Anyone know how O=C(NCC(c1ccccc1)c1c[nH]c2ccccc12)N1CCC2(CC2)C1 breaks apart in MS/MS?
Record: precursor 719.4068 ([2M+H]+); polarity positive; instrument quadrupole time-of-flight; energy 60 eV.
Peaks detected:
```text
	79.0543 0.04 [C6H7+]
	81.0700 0.17 [C6H9+]
	96.0806 0.03 [C6H10N+]
	98.0966 0.22 [C6H12N+]
	103.0542 0.02 [C8H7+]
	124.0760 0.79 [C7H10NO+]
	141.1022 0.04 [C7H13N2O+]
	153.1023 0.02 [C8H13N2O+]
	208.1128 0.11 [C15H14N+]
	220.1125 1.00 [C16H14N+]
	243.1497 0.27 [C15H19N2O+]
	263.1177 0.08 [C17H15N2O+]
	360.2051 0.02 [C23H26N3O+]
```
